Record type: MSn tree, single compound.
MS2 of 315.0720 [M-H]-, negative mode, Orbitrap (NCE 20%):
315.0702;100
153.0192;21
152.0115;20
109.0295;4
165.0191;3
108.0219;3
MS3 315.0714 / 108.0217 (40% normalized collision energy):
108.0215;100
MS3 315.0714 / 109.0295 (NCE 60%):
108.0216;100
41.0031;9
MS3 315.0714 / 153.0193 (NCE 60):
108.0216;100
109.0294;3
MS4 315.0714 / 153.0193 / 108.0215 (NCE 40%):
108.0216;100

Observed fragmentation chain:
C13H15O9-, minus C7H11O7 gives C6H4O2-
C13H15O9-, minus C7H10O7 gives C6H5O2-
C13H15O9-, minus C6H10O5 gives C7H5O4-, minus CHO2 gives C6H4O2-
1. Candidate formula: C13H16O9
2. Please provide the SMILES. O=C(O)c1cc(OC2OC(CO)C(O)C(O)C2O)ccc1O
